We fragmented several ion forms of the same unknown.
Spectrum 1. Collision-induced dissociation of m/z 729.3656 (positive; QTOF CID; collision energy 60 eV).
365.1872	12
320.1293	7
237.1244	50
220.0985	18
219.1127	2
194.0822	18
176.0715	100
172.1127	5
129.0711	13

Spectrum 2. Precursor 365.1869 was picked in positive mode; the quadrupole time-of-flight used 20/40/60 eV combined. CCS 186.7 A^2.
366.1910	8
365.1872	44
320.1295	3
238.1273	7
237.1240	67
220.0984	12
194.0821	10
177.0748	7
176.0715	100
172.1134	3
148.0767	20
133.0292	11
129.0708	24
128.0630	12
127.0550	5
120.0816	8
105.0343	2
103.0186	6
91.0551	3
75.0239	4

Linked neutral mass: 364.1792 from 729.3656 as [2M+H]+, 364.1796 from 365.1869 as [M+H]+
{"formula": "C22H24N2O3", "fragments": "from the [2M+H]+ precursor, 365.1872 C22H25N2O3+, 237.1244 C12H17N2O3+, 220.0985 C12H14NO3+, 176.0715 C10H10NO2+, 129.0711 C10H9+", "smiles": "c1cccc2c1C1(CC2)CN(C(=O)c2cccc(C(=O)N(C)C)c2)CCO1", "name": "3-({2,3-dihydrospiro[indene-1,2'-morpholin]-4'-yl}carbonyl)-N,N-dimethylbenzamide"}
